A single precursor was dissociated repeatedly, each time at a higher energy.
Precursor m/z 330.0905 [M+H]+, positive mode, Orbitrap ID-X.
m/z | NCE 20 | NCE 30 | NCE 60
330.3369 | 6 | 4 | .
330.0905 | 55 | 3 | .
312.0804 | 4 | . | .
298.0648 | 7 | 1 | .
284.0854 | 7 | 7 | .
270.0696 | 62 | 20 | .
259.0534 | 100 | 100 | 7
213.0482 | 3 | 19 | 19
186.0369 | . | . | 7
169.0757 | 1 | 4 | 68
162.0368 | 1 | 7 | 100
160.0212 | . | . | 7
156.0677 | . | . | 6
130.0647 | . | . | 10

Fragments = 270.0696 C14H12N3OS+; 213.0482 C12H9N2S+; 130.0647 C9H8N+
Formula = C16H15N3O3S
Smiles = COC(=O)CNC(=O)c1csc(-c2cc3ccccc3n2C)n1
